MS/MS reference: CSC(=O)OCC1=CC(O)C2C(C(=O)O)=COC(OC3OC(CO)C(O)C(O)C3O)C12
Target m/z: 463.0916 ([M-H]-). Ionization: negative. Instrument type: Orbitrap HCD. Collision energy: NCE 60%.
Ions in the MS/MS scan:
46.9955	34
59.0132	100
71.0132	45
89.0238	18
101.0237	13
119.0495	18
121.0288	20
147.0443	20
